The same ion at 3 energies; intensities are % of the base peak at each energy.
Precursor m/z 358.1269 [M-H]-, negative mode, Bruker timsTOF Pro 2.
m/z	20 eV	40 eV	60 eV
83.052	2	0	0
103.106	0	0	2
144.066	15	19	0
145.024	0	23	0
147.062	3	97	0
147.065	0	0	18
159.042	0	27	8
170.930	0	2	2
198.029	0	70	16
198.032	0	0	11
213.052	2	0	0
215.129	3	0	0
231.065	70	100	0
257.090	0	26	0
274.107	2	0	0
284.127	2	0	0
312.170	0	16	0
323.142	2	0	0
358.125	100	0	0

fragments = 159.042 C8H6F3-, 145.024 C7H4F3-, 144.066 C6H10NO3-
formula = C17H20F3NO4
smiles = c1(C(F)(F)F)ccccc1C(C)CC(=O)N1CCOC(CC(=O)O)C1
